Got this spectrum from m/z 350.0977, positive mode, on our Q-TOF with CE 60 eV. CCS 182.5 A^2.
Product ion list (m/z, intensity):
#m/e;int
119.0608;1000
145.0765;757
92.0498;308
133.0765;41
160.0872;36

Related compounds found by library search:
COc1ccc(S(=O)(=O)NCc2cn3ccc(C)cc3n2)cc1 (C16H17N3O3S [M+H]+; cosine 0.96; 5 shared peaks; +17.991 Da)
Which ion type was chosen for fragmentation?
[M+H]+
Mass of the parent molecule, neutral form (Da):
349.0896
Formulas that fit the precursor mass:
C16H16FN3O3S (+2.2 ppm), C11H22F2NO5PS (-5.8 ppm), C11H20ClF3N3O2P (-8.5 ppm); 99 CHNOPSFCl formulas within 10 ppm
Formula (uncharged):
C16H16FN3O3S
Parent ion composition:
C16H17FN3O3S+
What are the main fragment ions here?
160.0872 C9H10N3+; 145.0765 C9H9N2+; 133.0765 C8H9N2+; 119.0608 C7H7N2+
Which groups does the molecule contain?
methoxy, sulfonamide, benzene ring, pyridine, imidazole, aryl fluoride
Proposed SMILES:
COc1ccc(S(=O)(=O)NCc2cn3ccc(C)cc3n2)cc1F
